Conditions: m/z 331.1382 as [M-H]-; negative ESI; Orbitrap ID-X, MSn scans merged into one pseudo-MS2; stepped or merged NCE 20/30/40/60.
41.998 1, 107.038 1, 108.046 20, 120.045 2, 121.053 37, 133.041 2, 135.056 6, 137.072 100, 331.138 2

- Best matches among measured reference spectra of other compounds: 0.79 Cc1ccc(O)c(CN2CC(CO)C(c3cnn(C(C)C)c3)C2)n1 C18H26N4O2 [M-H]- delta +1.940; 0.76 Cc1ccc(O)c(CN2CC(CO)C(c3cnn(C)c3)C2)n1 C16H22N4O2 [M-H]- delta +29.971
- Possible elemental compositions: C14H19F3N4O2 (-1.6 ppm), C10H26FN4O3PS (+2.3 ppm), C9H25FN6O2S2 (-2.9 ppm); 23 CHNOPSFCl formulas within 5 ppm
- Neutral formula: C14H19F3N4O2
- What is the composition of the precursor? C14H18F3N4O2-
- SMILES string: Cc1c[nH]c(=O)c(CNC(=O)NC2CCN(CC(F)(F)F)C2)c1
